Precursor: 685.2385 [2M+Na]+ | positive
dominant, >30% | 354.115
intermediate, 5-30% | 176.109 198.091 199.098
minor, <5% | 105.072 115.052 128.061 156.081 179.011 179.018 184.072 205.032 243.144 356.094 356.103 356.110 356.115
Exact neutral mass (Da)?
331.1242
Empirical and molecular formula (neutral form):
C18H21NO3S
What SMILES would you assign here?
Cc1ccccc1CC(=O)NCCS(=O)(=O)Cc1ccccc1
Exam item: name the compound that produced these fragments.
2-(2-methylphenyl)-N-(2-phenylmethanesulfonylethyl)acetamide
MS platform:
Bruker timsTOF Pro 2
Collision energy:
60 eV
CCS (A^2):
261.9
